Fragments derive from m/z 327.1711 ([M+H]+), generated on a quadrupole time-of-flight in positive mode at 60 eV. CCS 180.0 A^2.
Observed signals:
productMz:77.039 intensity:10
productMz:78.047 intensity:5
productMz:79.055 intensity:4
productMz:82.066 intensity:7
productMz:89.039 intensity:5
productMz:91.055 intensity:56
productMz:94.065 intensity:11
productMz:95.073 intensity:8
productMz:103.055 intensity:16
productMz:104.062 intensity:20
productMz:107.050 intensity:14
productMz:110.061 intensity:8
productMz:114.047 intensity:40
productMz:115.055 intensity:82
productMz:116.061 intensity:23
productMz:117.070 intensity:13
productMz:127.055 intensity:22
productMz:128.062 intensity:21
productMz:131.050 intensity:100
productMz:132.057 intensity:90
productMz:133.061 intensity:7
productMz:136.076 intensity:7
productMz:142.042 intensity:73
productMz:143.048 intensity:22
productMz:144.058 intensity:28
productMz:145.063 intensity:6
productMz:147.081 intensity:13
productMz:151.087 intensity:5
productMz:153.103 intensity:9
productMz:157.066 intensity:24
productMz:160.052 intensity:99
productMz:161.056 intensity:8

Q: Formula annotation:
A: C19H22N2O3
Q: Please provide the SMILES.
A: COc1ccc(C2CC2C(=O)N2CCC(c3ncco3)CC2)cc1
